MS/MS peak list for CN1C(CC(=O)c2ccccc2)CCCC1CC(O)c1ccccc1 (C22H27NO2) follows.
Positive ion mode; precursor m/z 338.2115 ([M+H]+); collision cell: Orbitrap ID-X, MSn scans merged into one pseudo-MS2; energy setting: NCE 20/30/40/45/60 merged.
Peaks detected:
mz,height,ion
42.034,22,C2H4N+
51.023,56,C4H3+
65.038,27,C5H5+
70.065,12,C4H8N+
77.038,42,C6H5+
80.049,14,C5H6N+
81.057,14,C5H7N+
91.054,63,C7H7+
93.057,8,C6H7N+
94.065,11,C6H8N+
95.049,44,C6H7O+
96.081,97,C6H10N+
98.096,27,C6H12N+
105.033,53,C7H5O+
108.081,47,C7H10N+
109.088,31,C7H11N+
200.143,100,C14H18N+
216.138,26,C14H18NO+
218.154,15,C14H20NO+
338.212,44,C22H28NO2+
